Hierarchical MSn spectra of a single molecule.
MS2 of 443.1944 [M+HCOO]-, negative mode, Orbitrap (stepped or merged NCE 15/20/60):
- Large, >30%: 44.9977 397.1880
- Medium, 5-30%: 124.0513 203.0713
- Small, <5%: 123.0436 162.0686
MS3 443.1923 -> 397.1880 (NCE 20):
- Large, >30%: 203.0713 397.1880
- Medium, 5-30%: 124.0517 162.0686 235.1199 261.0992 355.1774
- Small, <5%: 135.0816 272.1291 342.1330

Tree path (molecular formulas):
C22H27N4O6- -(CH2O2)-> C21H25N4O4-
formula	C21H26N4O4
smiles	CC(=O)Nc1cnn(C2CCN(C(=O)COc3cccc4c3OC(C)(C)C4)C2)c1
